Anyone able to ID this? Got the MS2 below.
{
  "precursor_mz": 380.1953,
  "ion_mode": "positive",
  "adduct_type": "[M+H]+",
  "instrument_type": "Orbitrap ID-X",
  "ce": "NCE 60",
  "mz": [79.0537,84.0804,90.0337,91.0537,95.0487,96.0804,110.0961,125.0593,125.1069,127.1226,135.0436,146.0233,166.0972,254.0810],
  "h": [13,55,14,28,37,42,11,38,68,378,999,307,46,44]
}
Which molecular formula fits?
C22H25N3O3
Assigned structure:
COc1ccc(C(=O)Nc2ccccc2C(=O)N2CCN3CCCC3C2)cc1
